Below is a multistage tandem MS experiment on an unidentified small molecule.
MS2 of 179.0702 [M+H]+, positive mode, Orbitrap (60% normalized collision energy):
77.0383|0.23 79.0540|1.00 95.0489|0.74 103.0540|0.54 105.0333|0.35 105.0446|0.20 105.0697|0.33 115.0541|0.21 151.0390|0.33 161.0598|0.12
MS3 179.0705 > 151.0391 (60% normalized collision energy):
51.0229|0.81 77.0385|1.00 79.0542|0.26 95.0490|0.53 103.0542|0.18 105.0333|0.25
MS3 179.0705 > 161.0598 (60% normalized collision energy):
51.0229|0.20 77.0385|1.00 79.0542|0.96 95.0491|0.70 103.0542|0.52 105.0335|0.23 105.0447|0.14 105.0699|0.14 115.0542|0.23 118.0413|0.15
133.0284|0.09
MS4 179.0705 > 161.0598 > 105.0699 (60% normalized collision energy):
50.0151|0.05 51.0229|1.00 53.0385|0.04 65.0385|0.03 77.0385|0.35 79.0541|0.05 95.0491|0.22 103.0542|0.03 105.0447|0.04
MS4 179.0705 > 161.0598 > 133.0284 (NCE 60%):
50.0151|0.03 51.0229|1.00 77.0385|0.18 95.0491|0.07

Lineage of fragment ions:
C10H11O3+ -(C2H4)-> C8H7O3+
C10H11O3+ -(H2O)-> C10H9O2+ -(C2O2)-> C8H9+
C10H11O3+ -(H2O)-> C10H9O2+ -(C2H4)-> C8H5O2+
{"formula": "C10H10O3", "smiles": "CC1COc2c(C(=O)O)cccc21"}
